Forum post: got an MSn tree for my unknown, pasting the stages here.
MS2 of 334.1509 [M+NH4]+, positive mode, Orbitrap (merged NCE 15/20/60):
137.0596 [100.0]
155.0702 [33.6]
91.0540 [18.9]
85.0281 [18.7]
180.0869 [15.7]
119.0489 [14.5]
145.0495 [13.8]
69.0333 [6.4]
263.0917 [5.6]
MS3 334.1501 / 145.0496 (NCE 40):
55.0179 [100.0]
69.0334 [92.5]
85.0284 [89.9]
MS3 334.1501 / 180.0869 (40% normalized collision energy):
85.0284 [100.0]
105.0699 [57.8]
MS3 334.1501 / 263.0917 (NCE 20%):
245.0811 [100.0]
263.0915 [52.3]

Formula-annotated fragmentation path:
C14H24NO8+, minus C8H15NO4 gives C6H9O4+
C14H24NO8+, minus H9NO3 gives C14H15O5+
{"formula": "C14H20O8", "class": "Organooxygen compounds / Carbohydrates and carbohydrate conjugates", "name": "2-Hydroxy-4-(2-hydroxyethyl)phenyl-beta-D-glucopyranoside", "smiles": "OCCc1ccc(OC2OC(CO)C(O)C(O)C2O)c(O)c1"}
